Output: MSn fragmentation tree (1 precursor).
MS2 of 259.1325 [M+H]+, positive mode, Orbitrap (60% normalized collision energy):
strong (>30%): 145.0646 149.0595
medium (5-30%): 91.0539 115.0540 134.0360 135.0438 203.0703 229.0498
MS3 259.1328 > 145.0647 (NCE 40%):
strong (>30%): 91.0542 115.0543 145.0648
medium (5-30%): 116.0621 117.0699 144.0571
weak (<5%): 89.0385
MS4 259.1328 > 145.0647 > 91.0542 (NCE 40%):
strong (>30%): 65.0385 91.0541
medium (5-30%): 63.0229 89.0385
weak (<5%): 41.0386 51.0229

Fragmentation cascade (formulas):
C16H19O3+ -(C6H10O2)-> C10H9O+ -(C3H2O)-> C7H7+
formula: C16H18O3
smiles: C=CC(C)(C)c1c(OC)oc2cccc(C)c2c1=O
